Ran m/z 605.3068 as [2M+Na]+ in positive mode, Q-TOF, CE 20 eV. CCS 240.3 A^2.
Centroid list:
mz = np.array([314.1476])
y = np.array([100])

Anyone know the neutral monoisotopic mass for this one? 291.1583. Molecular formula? C15H21N3O3.
